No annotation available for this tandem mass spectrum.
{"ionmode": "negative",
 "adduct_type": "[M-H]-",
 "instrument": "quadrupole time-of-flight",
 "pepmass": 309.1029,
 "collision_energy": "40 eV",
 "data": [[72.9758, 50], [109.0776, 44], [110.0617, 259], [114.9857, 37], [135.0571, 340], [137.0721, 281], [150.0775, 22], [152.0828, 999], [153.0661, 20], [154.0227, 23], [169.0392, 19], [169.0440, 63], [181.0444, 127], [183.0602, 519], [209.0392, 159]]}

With [M-H]- as the ion type, we get M = 309.1029 + 1.0073 = 310.1102.
For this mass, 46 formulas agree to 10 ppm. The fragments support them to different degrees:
C13H18N4O3S +0.7 ppm, 97%
C10H19FN4O4S -3.0 ppm, 93%
C8H19ClN8OS +3.5 ppm, 97%
C11H17F3N4OS +8.6 ppm, 91%
Equal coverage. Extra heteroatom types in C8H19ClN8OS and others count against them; C13H18N4O3S stands (+0.7 ppm, RDBE 7).
Key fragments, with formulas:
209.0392 C9H9N2O2S-, loss of C4H8N2O
183.0602 C8H11N2OS-, loss of C5H6N2O2
181.0444 C8H9N2OS-, loss of C5H8N2O2
169.0440 C7H9N2OS-, loss of C6H8N2O2
137.0721 C7H9N2O-, loss of C6H8N2O2S
135.0571 C7H7N2O-, loss of C6H10N2O2S
72.9758 C2HOS-, loss of C11H16N4O2
The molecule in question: 1-{2-[(4-hydroxy-6-propylpyrimidin-2-yl)sulfanyl]acetyl}-3-(prop-2-en-1-yl)urea (C13H18N4O3S), SMILES C=CCNC(=O)NC(=O)CSc1nc(O)cc(CCC)n1.
